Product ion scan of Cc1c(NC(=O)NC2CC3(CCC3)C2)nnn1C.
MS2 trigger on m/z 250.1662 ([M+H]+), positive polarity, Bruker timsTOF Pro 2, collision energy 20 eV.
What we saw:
85.0766 186
93.0701 31
95.0861 192
111.0558 236
113.0827 37
128.0824 20
139.0623 450
156.0887 999
250.1668 545
